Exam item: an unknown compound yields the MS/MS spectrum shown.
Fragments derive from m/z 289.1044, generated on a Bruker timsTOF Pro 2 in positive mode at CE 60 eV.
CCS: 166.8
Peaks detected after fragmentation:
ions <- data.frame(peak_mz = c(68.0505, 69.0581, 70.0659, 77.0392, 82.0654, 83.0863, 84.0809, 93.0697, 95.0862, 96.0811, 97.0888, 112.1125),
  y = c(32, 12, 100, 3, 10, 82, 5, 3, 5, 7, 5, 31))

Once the [M+H]+ adduct is accounted for, M = 289.1044 - 1.0073 = 288.0971 Da.
41 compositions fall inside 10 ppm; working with C12H20N2O2S2 (+1.7 ppm; RDBE 4).
Taking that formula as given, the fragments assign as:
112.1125 C7H14N+, loss of C5H7NO2S2
96.0811 C6H10N+, loss of C6H11NO2S2
95.0862 C7H11+, loss of C5H10N2O2S2
84.0809 C5H10N+, loss of C7H11NO2S2; tetrahydropyridinium (piperidine type)
83.0863 C6H11+, loss of C6H10N2O2S2
82.0654 C5H8N+, loss of C7H13NO2S2
70.0659 C4H8N+, loss of C8H13NO2S2
69.0581 C4H7N+, loss of C8H14NO2S2
68.0505 C4H6N+, loss of C8H15NO2S2
These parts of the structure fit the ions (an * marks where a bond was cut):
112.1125 *C1CCNCC1(C)C
84.0809 *CNCC(*)(C)C
82.0654 *CNCC(*)(C)C
70.0659 *NCC(*)(C)C
Final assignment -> N-(3,3-dimethylpiperidin-4-yl)-4-methylthiophene-2-sulfonamide, C12H20N2O2S2, Cc1csc(S(=O)(=O)NC2CCNCC2(C)C)c1
